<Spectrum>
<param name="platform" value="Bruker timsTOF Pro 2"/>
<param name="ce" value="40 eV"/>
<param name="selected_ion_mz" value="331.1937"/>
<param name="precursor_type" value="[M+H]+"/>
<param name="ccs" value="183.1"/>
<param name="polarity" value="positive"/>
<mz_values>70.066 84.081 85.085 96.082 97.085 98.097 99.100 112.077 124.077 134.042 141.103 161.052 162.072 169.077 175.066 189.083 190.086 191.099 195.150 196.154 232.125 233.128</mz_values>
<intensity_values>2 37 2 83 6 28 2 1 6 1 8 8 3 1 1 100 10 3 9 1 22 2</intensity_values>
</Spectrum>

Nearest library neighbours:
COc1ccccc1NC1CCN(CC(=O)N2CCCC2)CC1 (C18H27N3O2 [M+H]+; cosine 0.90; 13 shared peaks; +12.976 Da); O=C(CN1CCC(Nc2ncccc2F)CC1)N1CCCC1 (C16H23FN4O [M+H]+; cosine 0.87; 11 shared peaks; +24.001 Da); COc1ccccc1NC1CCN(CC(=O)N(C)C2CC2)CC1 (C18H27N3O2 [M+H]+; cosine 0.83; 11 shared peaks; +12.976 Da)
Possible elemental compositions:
C10H25ClF2N8 (+1.7 ppm), C18H23FN4O (+2.5 ppm), C11H20F2N10 (+7.2 ppm); 29 CHNOPSFCl formulas within 10 ppm
Neutral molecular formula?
C18H23FN4O
Assign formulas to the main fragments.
232.125 C13H15FN3+, 189.083 C11H10FN2+, 98.097 C6H12N+, 96.082 C6H10N+, 84.081 C5H10N+
Which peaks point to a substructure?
84.081 = tetrahydropyridinium (piperidine type); 70.066 = pyrrolinium (proline/pyrrolidine immonium)
Rings/DBs:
9
Compound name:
5-fluoro-2-({1-[2-oxo-2-(pyrrolidin-1-yl)ethyl]piperidin-4-yl}amino)benzonitrile
Propose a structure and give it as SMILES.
N#Cc1cc(F)ccc1NC1CCN(CC(=O)N2CCCC2)CC1
